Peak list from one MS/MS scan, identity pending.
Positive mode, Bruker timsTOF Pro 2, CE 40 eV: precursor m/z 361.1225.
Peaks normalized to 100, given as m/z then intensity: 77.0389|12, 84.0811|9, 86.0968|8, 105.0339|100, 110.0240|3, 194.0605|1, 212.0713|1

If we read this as [M+H]+, the neutral should be 361.1225 - 1.0073 = 360.1152 Da.
Of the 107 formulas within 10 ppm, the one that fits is C18H20N2O4S (+2.3 ppm, RDBE 10).
Annotated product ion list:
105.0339 C7H5O+, loss of C11H16N2O3S; benzoyl
86.0968 C5H12N+, loss of C13H9NO4S
84.0811 C5H10N+, loss of C13H11NO4S; tetrahydropyridinium (piperidine type)
77.0389 C6H5+, loss of C12H16N2O4S; phenyl
Fragment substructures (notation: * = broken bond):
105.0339 *C(=O)c1ccccc1
86.0968 *N1CCCCC1
84.0811 *N1CCCCC1
77.0389 *c1ccccc1
Formula C18H20N2O4S - structure O=C(Nc1cc(S(=O)(=O)N2CCCCC2)ccc1O)c1ccccc1.
